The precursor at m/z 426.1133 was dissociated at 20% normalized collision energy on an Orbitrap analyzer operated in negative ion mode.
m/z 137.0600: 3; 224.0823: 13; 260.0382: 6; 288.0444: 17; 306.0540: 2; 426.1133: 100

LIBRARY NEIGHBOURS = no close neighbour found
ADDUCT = [M-H]-
FORMULA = C21H21N3O5S
PRECURSOR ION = C21H20N3O5S-
FRAGMENTS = 288.0444 C13H10N3O3S-
SMILES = CCS(=O)(=O)c1ccc(-c2ccc(NC(=O)c3c(OC)cccc3OC)cc2)nn1
